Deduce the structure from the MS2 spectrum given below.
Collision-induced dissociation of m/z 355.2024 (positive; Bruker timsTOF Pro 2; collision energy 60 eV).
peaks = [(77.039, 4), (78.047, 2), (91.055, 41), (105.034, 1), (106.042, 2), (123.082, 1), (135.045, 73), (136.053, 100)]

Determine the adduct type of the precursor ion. [M+H]+
Composition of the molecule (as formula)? C21H26N2O3
Output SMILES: c1(OC)c(CNC2CCN(C(=O)Cc3ccccc3)C2)cccc1OC
